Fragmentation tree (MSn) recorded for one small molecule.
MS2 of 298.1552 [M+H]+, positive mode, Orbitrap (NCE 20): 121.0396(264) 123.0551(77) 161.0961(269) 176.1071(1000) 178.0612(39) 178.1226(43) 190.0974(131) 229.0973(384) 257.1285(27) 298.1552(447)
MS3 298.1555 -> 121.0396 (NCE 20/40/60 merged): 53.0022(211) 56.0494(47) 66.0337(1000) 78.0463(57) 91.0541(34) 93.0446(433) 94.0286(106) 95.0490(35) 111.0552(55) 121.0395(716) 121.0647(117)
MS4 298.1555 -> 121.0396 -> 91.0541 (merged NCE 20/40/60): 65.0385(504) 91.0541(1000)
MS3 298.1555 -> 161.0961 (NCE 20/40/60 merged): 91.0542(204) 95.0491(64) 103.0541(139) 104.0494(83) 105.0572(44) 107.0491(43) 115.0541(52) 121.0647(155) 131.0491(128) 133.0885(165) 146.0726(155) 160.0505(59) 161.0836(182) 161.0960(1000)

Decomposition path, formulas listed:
C17H20N3O2+ -(C11H15NO)-> C6H5N2O+
C17H20N3O2+ -(C6H7N3O)-> C11H13O+
Formula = C17H19N3O2
Smiles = COc1ccc(C2CCCN2C(=O)c2cncnc2C)cc1
